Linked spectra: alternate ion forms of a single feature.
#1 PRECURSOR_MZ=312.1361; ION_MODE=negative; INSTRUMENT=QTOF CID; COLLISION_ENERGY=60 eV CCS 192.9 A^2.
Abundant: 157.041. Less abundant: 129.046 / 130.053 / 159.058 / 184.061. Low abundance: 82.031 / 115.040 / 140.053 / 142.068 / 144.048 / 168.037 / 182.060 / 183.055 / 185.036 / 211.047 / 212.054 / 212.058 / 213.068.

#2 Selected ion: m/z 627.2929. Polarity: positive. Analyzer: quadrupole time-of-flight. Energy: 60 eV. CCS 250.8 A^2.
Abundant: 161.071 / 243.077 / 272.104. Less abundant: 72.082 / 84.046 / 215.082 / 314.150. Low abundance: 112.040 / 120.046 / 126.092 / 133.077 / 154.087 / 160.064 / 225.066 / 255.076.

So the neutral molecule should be 313.1434 from 312.1361 as [M-H]-, 313.1428 from 627.2929 as [2M+H]+.
{"formula": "C17H19N3O3", "fragments": "from the [M-H]- precursor, 159.058 C9H7N2O-, 157.041 C9H5N2O-, 144.048 C9H6NO-, 129.046 C8H5N2-, 82.031 C4H4NO-", "smiles": "CC(C)N1CC(C(=O)Nc2ccc(-c3cnco3)cc2)CC1=O"}
